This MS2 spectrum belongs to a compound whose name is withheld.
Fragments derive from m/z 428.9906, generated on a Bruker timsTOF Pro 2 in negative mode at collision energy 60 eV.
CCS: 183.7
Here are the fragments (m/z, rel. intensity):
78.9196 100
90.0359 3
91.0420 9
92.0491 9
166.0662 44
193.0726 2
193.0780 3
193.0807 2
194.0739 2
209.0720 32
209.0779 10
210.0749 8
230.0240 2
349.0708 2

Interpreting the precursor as [M-H]- gives M = 428.9906 + 1.0073, i.e. 429.9979 Da.
Allowing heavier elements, C19H15BrN2O3S fits at -1.9 ppm (RDBE 13).
Explained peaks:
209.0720 C13H9N2O-, loss of C6H5BrO2S
166.0662 C12H8N-, loss of C7H6BrNO3S
92.0491 C6H6N-, loss of C13H8BrNO3S
78.9196 Br-, loss of C19H14N2O3S; bromide
Bond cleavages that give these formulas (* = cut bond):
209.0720 *Nc1ccccc1C(=O)Nc1ccccc1
92.0491 *Nc1ccccc1
What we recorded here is 2-(2-bromobenzenesulfonamido)-N-phenylbenzamide, with formula C19H15BrN2O3S and SMILES O=C(Nc1ccccc1)c1ccccc1NS(=O)(=O)c1ccccc1Br.
